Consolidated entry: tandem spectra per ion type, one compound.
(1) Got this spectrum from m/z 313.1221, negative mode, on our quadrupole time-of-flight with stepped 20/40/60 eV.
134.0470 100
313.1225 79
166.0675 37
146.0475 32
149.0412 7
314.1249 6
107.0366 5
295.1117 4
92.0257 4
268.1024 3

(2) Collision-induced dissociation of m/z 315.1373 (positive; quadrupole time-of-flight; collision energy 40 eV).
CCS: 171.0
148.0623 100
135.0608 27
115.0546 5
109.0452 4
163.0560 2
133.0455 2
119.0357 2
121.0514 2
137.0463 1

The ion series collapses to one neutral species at 314.1294 from 313.1221 as [M-H]-, 314.1300 from 315.1373 as [M+H]+.
Which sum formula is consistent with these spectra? C15H15FN6O. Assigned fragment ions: from the [M-H]- precursor, 295.1117 C15H12FN6-; 166.0675 C9H9FNO-; 149.0412 C9H6FO-; 146.0475 C6H4N5-; 134.0470 C5H4N5-. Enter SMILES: NC(=O)C(CNc1ncnc2[nH]ncc12)Cc1ccc(F)cc1.
